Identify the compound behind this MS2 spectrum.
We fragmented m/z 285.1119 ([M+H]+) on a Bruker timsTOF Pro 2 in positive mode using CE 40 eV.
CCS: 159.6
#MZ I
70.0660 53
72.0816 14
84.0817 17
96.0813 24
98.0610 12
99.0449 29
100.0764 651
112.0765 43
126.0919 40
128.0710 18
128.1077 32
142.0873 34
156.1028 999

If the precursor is [M+H]+, then M = 285.1119 - 1.0073 = 284.1046 Da.
35 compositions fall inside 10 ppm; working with C12H17ClN4O2 (+2.2 ppm; RDBE 6).
Annotated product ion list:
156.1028 C8H14NO2+, loss of C4H4ClN3
142.0873 C7H12NO2+, loss of C5H6ClN3
128.1077 C7H14NO+, loss of C5H4ClN3O
126.0919 C7H12NO+, loss of C5H6ClN3O
112.0765 C6H10NO+, loss of C6H8ClN3O
100.0764 C5H10NO+, loss of C7H8ClN3O; methylene-morpholinium
70.0660 C4H8N+, loss of C8H10ClN3O2
Fragment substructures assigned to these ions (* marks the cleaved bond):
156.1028 *CC12COCCN1CCOC2
142.0873 *C12COCCN1CCOC2
The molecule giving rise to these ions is Clc1cnc(NCC23COCCN2CCOC3)nc1 (C12H17ClN4O2).
